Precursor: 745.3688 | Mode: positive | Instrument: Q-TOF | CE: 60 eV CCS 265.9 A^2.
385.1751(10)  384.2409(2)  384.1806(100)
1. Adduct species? [2M+Na]+
2. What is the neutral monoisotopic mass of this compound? 361.1903
3. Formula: C21H23N5O
